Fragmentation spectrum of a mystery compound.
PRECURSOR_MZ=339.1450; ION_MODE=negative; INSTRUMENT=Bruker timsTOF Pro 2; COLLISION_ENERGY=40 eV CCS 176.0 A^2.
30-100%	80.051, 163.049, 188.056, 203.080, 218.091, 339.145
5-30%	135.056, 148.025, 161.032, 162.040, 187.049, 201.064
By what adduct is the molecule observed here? [M-H]-
Exact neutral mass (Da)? 340.1511
Which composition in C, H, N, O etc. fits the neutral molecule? C16H19F3N4O
Equivalents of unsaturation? 8
Which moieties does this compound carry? amide, piperidine, imidazole, trifluoromethyl
Putative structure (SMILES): FC(F)(F)c1cn(C)c(C2CCCN(C(=O)c3cc[nH]c3C)C2)n1
